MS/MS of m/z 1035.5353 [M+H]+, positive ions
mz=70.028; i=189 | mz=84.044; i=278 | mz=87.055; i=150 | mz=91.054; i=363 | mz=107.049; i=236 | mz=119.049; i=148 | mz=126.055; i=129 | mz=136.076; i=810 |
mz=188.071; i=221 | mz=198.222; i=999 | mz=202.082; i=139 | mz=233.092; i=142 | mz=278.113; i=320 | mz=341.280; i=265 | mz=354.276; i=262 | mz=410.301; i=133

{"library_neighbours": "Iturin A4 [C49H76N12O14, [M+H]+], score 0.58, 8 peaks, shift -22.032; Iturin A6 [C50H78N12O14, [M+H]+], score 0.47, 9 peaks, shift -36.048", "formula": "C47H74N10O16", "class": "Hybrid peptides", "groups": "carboxylic acid, amide, lactam, phenol, alcohol, benzene ring, long alkyl chain", "smiles": "N1C(=O)C(CC(N)=O)NC(=O)CC(CCCCCCCCCC(C)C)NC(=O)C(C(C)O)NC(=O)C(CO)NC(=O)C(CCC(=O)O)NC(=O)C(CO)NC(=O)C(CC(N)=O)NC(=O)C1Cc1ccc(O)cc1", "name": "Bacillomycin Lc 2", "main_family": "Bacillaceae", "instrument": "Orbitrap ID-X, MSn scans merged into one pseudo-MS2", "collision_energy": "NCE 20/30/40/60 merged"}
